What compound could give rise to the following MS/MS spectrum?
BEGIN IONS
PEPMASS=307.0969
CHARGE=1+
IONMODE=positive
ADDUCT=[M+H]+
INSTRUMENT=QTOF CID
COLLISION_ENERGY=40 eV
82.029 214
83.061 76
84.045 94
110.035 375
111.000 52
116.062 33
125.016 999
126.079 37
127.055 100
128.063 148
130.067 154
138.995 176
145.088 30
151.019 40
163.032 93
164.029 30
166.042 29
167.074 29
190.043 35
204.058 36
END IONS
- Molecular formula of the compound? C14H15ClN4O2
- Identify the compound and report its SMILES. Cn1cc(C(=O)N2CCC(O)C2c2ccc(Cl)cc2)nn1
